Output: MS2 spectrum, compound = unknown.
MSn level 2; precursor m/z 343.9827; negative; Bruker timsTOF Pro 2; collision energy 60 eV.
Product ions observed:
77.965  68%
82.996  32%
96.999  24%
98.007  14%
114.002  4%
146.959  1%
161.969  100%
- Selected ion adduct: [M-H]-
- What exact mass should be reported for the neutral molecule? 344.9896
- Precursor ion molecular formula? C13H11ClNO4S2-
- Main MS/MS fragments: 161.969 C4H4NO2S2-; 82.996 C4H3S-; 77.965 NO2S-
- formula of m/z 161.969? C4H4NO2S2-
- Which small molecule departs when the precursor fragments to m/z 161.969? C9H7ClO2
- What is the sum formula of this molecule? C13H12ClNO4S2
- Compute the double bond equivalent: 8
- Which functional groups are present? carboxylic acid, sulfonamide, benzene ring, thiophene, aryl chloride
- Compound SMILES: O=C(O)CC(NS(=O)(=O)c1ccsc1)c1cccc(Cl)c1
